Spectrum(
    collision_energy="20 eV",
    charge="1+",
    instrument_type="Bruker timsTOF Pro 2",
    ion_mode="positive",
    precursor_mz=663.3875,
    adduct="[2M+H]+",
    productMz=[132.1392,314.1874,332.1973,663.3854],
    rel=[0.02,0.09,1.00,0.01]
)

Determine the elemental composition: C18H25N3O3. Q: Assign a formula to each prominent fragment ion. 332.1973 C18H26N3O3+; 314.1874 C18H24N3O2+. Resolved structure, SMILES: CC(C)N(CC(C)(C)O)C(=O)NCc1cc(=O)[nH]c2ccccc12.
